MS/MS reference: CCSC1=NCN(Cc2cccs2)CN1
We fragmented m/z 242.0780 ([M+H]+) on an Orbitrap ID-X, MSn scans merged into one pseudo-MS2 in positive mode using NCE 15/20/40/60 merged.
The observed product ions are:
strong (>30%): 75.0262 117.0479 [C4H9N2S+]
medium (5-30%): 46.9950 [CH3S+] 57.0447 [C2H5N2+] 59.9902 [CH2NS+] 88.0215 [C3H6NS+] 97.0106 [C5H5S+] 242.0782 [C10H16N3S2+]
weak (<5%): 44.9794 [CHS+] 53.0386
